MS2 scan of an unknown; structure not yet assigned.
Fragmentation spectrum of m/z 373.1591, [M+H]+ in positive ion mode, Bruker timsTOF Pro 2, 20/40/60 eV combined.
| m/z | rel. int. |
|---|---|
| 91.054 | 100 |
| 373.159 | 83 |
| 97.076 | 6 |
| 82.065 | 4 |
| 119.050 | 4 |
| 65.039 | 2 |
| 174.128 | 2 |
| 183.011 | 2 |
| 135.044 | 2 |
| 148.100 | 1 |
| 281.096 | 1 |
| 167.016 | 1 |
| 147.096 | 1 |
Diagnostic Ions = 91.054 = benzyl/tropylium
Formula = C20H24N2O3S
Groups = tertiary amine; sulfonamide; benzene ring; pyrrolidine
Smiles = CC1CC(NS(=O)(=O)c2ccc3c(c2)CCO3)CN1Cc1ccccc1
